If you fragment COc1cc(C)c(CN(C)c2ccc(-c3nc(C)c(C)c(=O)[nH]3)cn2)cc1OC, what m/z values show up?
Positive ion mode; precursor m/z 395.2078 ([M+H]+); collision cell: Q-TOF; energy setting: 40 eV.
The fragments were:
165.0919 (1.000)
229.1076 (0.060)
231.1241 (0.098)
395.2091 (0.060)
Collision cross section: 209.1
